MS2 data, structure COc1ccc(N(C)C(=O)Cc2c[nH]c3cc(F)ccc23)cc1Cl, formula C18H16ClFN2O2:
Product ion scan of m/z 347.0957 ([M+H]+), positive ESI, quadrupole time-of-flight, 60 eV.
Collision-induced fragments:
strong (>30%): 148.0566
medium (5-30%): 101.0392 121.0454 128.0503 142.0100 146.0405 155.0140 170.0376
